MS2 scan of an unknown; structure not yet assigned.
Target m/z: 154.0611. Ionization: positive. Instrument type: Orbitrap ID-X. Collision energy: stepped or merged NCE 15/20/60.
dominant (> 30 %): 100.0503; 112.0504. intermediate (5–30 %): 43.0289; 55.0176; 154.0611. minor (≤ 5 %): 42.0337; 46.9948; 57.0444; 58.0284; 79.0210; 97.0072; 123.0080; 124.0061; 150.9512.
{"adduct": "[M+H-H2O]+", "formula": "C6H9N3O3", "smiles": "Cn1cnn(CCC(=O)O)c1=O"}
